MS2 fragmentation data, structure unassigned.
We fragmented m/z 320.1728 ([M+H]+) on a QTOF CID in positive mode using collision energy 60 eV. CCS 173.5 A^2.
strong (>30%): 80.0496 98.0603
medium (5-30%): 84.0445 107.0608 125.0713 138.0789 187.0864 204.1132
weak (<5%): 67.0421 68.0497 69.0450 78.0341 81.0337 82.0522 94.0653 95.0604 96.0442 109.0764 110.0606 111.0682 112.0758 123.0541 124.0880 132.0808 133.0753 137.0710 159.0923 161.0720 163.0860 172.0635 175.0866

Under [M+H]+, neutral M equals 320.1728 - 1.0073 = 319.1655 Da.
Formula: C15H21N5O3, +3.4 ppm, RDBE 8 (one of 21 candidates at 10 ppm).
Annotated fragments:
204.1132 C11H14N3O+, loss of C4H8N2O2
187.0864 C11H11N2O+, loss of C4H11N3O2
137.0710 C7H9N2O+, loss of C8H13N3O2
125.0713 C6H9N2O+, loss of C9H13N3O2
107.0608 C6H7N2+, loss of C9H15N3O3
98.0603 C5H8NO+, loss of C10H14N4O2
84.0445 C4H6NO+, loss of C11H16N4O2
80.0496 C5H6N+, loss of C10H16N4O3
69.0450 C3H5N2+, loss of C12H17N3O3
The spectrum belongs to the C15H21N5O3 compound CCc1cc(O)nc(CN2CC(OC)CC2c2nc(C)no2)n1.
